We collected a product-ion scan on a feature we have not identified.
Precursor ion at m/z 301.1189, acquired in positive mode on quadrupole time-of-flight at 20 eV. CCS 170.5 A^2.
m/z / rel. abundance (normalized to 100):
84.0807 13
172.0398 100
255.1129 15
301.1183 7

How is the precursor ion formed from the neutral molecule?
[M+H]+
Calculated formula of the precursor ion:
C16H17N2O4+
What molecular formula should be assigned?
C16H16N2O4
Unsaturation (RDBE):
10
Top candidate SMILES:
O=C(O)C1CCCCN1C(=O)c1cccc(-c2cnco2)c1
